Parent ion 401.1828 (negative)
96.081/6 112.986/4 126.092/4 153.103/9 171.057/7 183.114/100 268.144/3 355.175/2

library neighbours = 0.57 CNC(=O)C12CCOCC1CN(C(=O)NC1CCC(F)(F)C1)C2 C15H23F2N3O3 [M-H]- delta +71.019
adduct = [M+HCOO]-
neutral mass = 356.1848
formula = C19H24N4O3
smiles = c12ccccc1c(CC(=O)N1CC3COCCC3(C(=O)NC)C1)nn2C
name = (3aR,7aR)-N-methyl-2-[2-(1-methyl-1H-indazol-3-yl)acetyl]-octahydropyrano[3,4-c]pyrrole-7a-carboxamide
instrument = Bruker timsTOF Pro 2
collision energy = 40 eV
ccs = 190.1
